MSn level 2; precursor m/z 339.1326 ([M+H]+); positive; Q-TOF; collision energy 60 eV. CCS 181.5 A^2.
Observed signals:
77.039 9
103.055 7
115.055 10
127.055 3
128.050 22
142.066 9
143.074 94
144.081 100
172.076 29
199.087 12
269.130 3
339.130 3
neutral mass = 338.1242
precursor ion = C17H18F3N2O2+
formula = C17H17F3N2O2
rdbe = 9
groups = amide, alcohol, benzene ring, pyridine, piperidine, trifluoromethyl
smiles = Cc1ccc2cc(C(=O)N3CCC(O)(C(F)(F)F)CC3)ccc2n1
